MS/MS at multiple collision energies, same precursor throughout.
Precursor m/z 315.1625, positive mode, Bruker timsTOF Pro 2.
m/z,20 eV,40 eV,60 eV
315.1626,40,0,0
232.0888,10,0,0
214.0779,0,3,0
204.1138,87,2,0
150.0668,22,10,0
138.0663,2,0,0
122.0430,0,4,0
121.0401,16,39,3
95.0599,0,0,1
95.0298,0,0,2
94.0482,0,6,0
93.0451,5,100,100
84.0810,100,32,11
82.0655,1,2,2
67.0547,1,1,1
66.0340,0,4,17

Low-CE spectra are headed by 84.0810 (C5H10N+); high-CE spectra are headed by 93.0451 (C5H5N2+).
adduct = [M+H]+
fragments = 204.1138 C11H14N3O+; 150.0668 C7H8N3O+; 121.0401 C6H5N2O+; 93.0451 C5H5N2+; 84.0810 C5H10N+; 66.0340 C4H4N+
formula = C17H19FN4O
name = N-(4-fluorophenyl)-1-(5-methylpyrazine-2-carbonyl)piperidin-4-amine
smiles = O=C(c1cnc(C)cn1)N1CCC(Nc2ccc(F)cc2)CC1
